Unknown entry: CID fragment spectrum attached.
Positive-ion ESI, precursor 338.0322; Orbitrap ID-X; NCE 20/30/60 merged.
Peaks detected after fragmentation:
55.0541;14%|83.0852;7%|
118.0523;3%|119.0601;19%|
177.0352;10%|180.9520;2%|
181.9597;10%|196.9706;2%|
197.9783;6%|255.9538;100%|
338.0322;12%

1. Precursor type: [M+H]+
2. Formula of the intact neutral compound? C14H16BrN3S
3. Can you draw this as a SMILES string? S=c1[nH]nc(-c2ccccc2Br)n1C1CCCCC1
4. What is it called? 5-(2-bromophenyl)-4-cyclohexyl-4H-1,2,4-triazole-3-thiol
